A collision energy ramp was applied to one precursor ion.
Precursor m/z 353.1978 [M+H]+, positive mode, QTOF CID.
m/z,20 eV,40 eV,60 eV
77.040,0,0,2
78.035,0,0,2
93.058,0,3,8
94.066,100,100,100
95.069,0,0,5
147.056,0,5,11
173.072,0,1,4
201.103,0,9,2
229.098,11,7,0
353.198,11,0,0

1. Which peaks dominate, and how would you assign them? 229.098 C13H13N2O2+; 147.056 C8H7N2O+; 94.066 C6H8N+
2. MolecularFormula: C20H24N4O2
3. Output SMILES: CN(Cc1cccn1C)C(=O)C1CCN(c2nc3ccccc3o2)CC1
